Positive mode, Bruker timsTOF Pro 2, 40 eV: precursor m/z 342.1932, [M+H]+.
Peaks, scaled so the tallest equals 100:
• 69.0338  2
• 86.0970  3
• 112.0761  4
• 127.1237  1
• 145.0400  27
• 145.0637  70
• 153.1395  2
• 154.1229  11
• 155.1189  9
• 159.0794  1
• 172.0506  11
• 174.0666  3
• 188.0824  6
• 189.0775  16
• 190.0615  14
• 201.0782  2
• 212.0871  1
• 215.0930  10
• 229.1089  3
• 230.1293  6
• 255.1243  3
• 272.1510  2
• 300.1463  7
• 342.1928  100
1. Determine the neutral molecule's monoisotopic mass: 341.1852
2. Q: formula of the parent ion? C18H24N5O2+
3. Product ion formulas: 189.0775 C9H9N4O+, 154.1229 C9H16NO+, 145.0637 C10H9O+
4. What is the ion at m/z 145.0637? C10H9O+
5. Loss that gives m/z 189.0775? C9H15NO
6. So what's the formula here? C18H23N5O2
7. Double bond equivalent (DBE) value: 10
8. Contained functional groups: amide; lactam; benzene ring; piperazine
9. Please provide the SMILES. CCCN1CCN(C(=O)c2ccc(-n3cnnc3)cc2)C(C)(C)C1=O
